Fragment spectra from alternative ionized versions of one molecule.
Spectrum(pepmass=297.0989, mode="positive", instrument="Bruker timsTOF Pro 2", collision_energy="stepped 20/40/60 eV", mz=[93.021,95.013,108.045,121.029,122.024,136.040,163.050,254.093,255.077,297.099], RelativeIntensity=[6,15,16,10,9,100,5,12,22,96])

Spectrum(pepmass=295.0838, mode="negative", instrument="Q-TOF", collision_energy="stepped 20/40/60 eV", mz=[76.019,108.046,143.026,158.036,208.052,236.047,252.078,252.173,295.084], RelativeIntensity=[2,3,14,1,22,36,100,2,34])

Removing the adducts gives 296.0916 from 297.0989 as [M+H]+; 296.0911 from 295.0838 as [M-H]-.
So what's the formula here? C15H12N4O3. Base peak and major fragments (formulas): from the [M+H]+ precursor, 136.040 C7H6NO2+, 122.024 C6H4NO2+, 121.029 C7H5O2+, 108.045 C6H6NO+. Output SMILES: COc1ccc(C(=O)Nc2ccc(-c3nnco3)cc2)cn1. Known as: 6-methoxy-N-[4-(1,3,4-oxadiazol-2-yl)phenyl]pyridine-3-carboxamide.
